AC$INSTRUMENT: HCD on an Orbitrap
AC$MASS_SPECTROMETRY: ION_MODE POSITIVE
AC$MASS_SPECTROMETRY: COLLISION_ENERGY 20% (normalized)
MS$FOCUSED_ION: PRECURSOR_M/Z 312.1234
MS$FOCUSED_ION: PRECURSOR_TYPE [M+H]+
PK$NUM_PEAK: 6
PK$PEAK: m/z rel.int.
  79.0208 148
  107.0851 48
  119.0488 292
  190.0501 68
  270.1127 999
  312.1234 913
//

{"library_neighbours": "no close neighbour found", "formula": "C18H17NO4", "smiles": "CC(=O)Oc1ccc(N2C(=O)C3C4C=CC(CC4)C3C2=O)cc1"}
